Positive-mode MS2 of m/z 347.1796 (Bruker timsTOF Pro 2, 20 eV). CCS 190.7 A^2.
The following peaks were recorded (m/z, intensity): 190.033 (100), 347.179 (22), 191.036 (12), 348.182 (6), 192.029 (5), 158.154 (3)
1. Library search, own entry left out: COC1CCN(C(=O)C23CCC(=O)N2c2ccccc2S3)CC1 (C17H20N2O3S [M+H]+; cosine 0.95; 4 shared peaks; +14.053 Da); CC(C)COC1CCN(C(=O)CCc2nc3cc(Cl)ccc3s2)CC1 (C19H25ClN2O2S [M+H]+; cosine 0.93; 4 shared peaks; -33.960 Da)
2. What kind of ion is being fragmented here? [M+H]+
3. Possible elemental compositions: C19H26N2O2S (+2.4 ppm), C17H31O3PS (-2.4 ppm), C13H26ClF3N4O (-6.9 ppm); 56 CHNOPSFCl formulas within 10 ppm
4. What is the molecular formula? C19H26N2O2S
5. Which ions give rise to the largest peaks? 190.033 C10H8NOS+
6. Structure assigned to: 3-(1,3-benzothiazol-2-yl)-1-[4-(2-methylpropoxy)piperidin-1-yl]propan-1-one
7. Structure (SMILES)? C1CC(OCC(C)C)CCN1C(=O)CCc1nc2ccccc2s1
